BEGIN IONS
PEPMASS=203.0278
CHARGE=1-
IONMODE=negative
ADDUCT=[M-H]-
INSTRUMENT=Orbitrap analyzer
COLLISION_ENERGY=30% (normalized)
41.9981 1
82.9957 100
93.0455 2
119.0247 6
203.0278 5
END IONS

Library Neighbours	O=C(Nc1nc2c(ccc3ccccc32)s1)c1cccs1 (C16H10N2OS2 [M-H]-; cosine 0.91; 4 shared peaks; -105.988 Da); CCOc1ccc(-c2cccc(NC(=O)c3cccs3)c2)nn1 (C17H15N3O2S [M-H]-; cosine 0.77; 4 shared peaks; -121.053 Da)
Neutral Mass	204.0357
Candidate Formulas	C8H10FO3P (-0.4 ppm), C9H10ClFO2 (-1.3 ppm), C5H8F4N2S (+3.2 ppm), C10H8N2OS (-3.2 ppm), C4H7F3N2O4 (-3.5 ppm); 8 CHNOPSFCl formulas within 5 ppm
Formula	C10H8N2OS
Precursor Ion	C10H7N2OS-
Fragments	119.0247 C6H3N2O-, 82.9957 C4H3S-
Class	Organoheterocyclic compounds > Thiophenes > Thiophene carboxylic acids and derivatives
Smiles	O=C(Nc1cccnc1)c1cccs1
